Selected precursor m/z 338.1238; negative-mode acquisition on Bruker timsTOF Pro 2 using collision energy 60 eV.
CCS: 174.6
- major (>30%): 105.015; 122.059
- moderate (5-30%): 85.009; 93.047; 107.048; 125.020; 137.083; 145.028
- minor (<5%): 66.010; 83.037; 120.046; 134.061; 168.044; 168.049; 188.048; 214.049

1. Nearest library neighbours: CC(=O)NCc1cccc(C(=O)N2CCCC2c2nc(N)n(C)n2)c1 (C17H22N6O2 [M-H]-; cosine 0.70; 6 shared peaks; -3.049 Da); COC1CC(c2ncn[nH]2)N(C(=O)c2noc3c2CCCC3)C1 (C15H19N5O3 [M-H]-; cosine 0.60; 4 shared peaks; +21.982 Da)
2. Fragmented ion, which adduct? [M-H]-
3. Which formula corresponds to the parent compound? C15H16F3N5O
4. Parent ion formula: C15H15F3N5O-
5. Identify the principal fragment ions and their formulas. 145.028 C7H4F3-, 137.083 C6H9N4-, 105.015 C7H2F-
6. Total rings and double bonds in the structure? 9
7. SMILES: Cn1nc(C2CCCN2C(=O)c2ccc(F)c(C(F)F)c2)nc1N
